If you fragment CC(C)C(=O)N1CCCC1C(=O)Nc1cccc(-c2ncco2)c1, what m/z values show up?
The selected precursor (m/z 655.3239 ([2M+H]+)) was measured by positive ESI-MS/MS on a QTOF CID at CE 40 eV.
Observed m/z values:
- medium (5–30 %): 70.0650 [C4H8N+]	328.1668 [C18H22N3O3+]
- strong (> 30 %): 168.1025 [C9H14NO2+]	140.1075 [C8H14NO+]
